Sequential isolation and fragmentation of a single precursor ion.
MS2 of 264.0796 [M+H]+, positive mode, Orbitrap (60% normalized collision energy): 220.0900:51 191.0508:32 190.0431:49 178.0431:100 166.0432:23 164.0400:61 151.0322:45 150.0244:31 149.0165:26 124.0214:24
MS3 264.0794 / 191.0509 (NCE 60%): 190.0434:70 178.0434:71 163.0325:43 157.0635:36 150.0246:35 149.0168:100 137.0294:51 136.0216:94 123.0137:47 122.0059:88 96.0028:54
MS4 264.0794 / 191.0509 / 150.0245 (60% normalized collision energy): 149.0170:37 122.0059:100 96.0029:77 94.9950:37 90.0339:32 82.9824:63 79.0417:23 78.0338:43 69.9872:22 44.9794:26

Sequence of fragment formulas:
C12H14N3O2S+, minus C3H5O2 gives C9H9N3S+, minus C2H3N gives C7H6N2S+
Which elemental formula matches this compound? C12H13N3O2S
Identify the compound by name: 1-{6-methylthieno[2,3-d]pyrimidin-4-yl}pyrrolidine-2-carboxylic acid
Structure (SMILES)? Cc1cc2c(N3CCCC3C(=O)O)ncnc2s1
